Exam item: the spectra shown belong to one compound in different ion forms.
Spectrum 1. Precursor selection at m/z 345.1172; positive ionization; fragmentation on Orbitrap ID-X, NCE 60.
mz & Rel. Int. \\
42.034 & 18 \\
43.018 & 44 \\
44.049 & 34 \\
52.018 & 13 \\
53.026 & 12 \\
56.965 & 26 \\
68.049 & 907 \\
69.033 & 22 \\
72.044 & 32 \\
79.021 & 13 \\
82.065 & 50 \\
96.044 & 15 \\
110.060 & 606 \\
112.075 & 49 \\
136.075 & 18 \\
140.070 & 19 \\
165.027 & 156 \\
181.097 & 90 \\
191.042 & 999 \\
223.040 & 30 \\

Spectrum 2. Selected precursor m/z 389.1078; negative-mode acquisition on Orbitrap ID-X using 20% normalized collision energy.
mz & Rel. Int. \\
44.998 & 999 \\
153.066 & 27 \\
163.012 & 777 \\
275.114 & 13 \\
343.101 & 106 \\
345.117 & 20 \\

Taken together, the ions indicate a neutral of 344.1099 from 345.1172 as [M+H]+, 344.1096 from 389.1078 as [M+HCOO]-.
Formula	C14H15F3N4O3
Fragments	from the [M+HCOO]- precursor, 343.101 C14H14F3N4O3-
Smiles	Cc1noc(C)c1CC(=O)NCCn1nc(C(F)(F)F)ccc1=O
